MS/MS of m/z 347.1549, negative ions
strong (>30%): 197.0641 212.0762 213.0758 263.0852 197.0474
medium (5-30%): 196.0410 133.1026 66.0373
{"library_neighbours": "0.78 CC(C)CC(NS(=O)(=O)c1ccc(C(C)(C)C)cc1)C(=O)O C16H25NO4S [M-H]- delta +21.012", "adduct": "[M-H]-", "formula": "C17H24N4O2S", "smiles": "O=S(=O)(NCc1cn(C2CCC2)nn1)c1ccc(C(C)(C)C)cc1", "instrument": "Bruker timsTOF Pro 2", "collision_energy": "60 eV", "ccs": "203.4"}
